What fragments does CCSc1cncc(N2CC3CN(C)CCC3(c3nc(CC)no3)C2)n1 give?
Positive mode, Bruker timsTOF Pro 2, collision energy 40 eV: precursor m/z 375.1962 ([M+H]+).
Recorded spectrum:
108.0812 (500), 120.0811 (314), 138.0917 (284), 168.0595 (702), 182.0750 (891), 220.0905 (261), 232.0906 (999), 234.1043 (499), 244.0909 (474), 246.1026 (299), 275.1327 (292), 375.1958 (532)
